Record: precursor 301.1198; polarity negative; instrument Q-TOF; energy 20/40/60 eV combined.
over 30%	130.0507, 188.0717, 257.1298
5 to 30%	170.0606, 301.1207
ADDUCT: [M-H]-
CANDIDATE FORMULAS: C16H18N2O4 (+1.4 ppm), C17H14N6 (-3.0 ppm), C14H15FN6O (-6.8 ppm), C16H19ClN4 (-9.1 ppm); 41 CHNOPSFCl formulas within 10 ppm
FORMULA: C16H18N2O4
FRAGMENTS: 257.1298 C15H17N2O2-, 170.0606 C11H8NO-, 130.0507 C5H8NO3-
NAME: 4-[3-(1H-indol-5-yl)propanoyl]morpholine-3-carboxylic acid
SMILES: O=C(O)C1COCCN1C(=O)CCc1ccc2[nH]ccc2c1
